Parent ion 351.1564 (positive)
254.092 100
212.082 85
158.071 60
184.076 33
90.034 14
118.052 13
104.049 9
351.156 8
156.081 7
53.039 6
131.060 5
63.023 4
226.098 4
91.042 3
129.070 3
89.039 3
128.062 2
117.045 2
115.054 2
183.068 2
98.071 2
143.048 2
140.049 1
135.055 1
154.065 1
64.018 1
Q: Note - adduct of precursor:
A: [M+H]+
Q: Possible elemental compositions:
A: C18H18N6O2 (0.0 ppm), C12H24Cl2N8 (-2.8 ppm), C16H28FO3PS (+3.0 ppm), C17H22N2O6 (+3.8 ppm); 34 CHNOPSFCl formulas within 5 ppm
Q: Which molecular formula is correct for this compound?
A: C18H18N6O2
Q: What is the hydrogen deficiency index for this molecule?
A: 13
Q: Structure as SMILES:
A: Cn1cc(NC(=O)CCc2c(C)nc3c4ccccc4[nH]n3c2=O)cn1
Q: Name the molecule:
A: EiM08-38283
Q: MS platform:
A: Orbitrap ID-X, MSn scans merged into one pseudo-MS2
Q: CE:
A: NCE 20/30/40/60 merged
